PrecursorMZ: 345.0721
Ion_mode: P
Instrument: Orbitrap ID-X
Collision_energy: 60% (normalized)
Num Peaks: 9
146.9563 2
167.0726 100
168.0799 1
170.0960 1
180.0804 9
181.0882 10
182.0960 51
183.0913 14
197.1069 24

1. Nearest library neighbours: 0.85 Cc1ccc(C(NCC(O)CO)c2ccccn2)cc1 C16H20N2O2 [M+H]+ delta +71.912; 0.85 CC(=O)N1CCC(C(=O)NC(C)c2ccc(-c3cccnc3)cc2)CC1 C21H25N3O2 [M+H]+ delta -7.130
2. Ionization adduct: [M+H]+
3. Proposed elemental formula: C17H16N2O2S2
4. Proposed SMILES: c1ccnc(-c2cccc(C)c2)c1CNS(=O)(=O)c1cccs1
5. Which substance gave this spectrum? N-{[2-(3-METHYLPHENYL)PYRIDIN-3-YL]METHYL}THIOPHENE-2-SULFONAMIDE
